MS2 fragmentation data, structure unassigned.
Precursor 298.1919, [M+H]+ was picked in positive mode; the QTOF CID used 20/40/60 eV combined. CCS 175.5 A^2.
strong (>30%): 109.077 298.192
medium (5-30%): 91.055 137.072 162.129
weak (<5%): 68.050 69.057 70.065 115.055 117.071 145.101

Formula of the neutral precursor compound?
C18H23N3O
Elucidated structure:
Cc1n[nH]c(C)c1CC(=O)N1CCCC1Cc1ccccc1
